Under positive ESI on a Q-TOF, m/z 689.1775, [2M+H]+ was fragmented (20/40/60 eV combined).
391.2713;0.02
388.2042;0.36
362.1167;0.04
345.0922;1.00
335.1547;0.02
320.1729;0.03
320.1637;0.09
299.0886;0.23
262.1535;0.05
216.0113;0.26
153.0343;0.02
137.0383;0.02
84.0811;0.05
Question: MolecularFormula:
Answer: C14H17FN2O5S
Question: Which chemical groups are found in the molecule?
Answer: carboxylic acid, amide, aniline nitrogen, sulfonamide, benzene ring, pyrrolidine, aryl fluoride
Question: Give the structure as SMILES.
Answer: C1CCC(C)(C(=O)O)N1C(=O)c1ccc(F)c(NS(C)(=O)=O)c1
